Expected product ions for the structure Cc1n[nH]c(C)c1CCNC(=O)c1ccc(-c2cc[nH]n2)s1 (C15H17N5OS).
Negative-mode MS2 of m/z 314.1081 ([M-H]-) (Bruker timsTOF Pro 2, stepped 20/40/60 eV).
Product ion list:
149.0180[100]; 314.1088[55]; 91.0302[15]; 148.0097[11]; 164.0828[9]; 121.0117[6]; 162.0247[5]; 115.0301[4]
